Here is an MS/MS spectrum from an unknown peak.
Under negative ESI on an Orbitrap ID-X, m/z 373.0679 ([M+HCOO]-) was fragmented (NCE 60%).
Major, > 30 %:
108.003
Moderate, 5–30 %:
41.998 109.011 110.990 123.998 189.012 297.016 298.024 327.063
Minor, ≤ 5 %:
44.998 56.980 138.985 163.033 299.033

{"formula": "C17H16N2OS2", "smiles": "CCSc1cccc(C(=O)Nc2ccc3nc(C)sc3c2)c1"}
